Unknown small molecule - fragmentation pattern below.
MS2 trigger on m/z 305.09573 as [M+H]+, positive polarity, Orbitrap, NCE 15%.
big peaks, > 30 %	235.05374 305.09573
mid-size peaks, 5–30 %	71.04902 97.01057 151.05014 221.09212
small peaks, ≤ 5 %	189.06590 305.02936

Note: [M+H]+ assumed; M = 305.09573 - 1.0073 = 304.0885 Da.
30 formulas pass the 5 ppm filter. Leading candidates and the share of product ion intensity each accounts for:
C15H16N2O3S +1.0 ppm, 100%
C8H16N8OS2 -1.3 ppm, 90%
C9H17N6O2PS +4.3 ppm, 95%
The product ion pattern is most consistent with C15H16N2O3S (mass error +1.0 ppm, RDBE 9).
Consistent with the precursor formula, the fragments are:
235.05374 C11H11N2O2S+, loss of C4H6O
221.09212 C11H13N2O3+, loss of C4H4S
151.05014 C7H7N2O2+, loss of C8H10OS
97.01057 C5H5S+, loss of C10H12N2O3
71.04902 C4H7O+, loss of C11H10N2O2S
Substructure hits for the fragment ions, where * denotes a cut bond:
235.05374 *Oc1cc(C(=O)NCc2cccs2)ccn1
221.09212 *CNC(=O)c1ccnc(OC2CCOC2)c1
151.05014 *CNC(=O)c1ccnc(O*)c1
97.01057 *Cc1cccs1
Verdict: O=C(NCc1cccs1)c1ccnc(OC2CCOC2)c1 (formula C15H16N2O3S).
